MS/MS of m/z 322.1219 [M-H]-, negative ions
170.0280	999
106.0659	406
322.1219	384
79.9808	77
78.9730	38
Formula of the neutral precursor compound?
C15H21N3O3S
Precursor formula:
C15H20N3O3S-
What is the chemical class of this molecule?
Benzenoids > Benzene and substituted derivatives > Benzenesulfonamides
Annotation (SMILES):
Cc1ccc(S(=O)(=O)NC(=O)NN2CC3CCCC3C2)cc1
Identify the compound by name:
gliclazide
Instrument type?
Orbitrap ID-X
Collision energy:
NCE 20/30/60 merged
